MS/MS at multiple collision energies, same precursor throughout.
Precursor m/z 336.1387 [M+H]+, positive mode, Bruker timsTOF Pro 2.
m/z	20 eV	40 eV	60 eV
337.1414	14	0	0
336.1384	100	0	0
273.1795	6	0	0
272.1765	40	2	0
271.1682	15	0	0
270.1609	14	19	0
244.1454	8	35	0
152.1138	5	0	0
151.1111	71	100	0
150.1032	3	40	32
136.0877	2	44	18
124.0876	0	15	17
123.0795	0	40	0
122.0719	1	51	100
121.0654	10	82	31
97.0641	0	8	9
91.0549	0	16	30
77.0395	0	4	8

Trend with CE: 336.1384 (C16H22N3O3S+) dominant early, 122.0719 (C6H8N3+) dominant late.
Q: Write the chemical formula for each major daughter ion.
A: 150.1032 C8H12N3+; 136.0877 C7H10N3+; 124.0876 C6H10N3+; 123.0795 C8H11O+; 122.0719 C6H8N3+; 121.0654 C8H9O+; 91.0549 C7H7+
Q: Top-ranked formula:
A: C16H21N3O3S
Q: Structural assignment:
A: COc1cccc(CS(=O)(=O)Cc2nnc(C3CCC3)n2C)c1
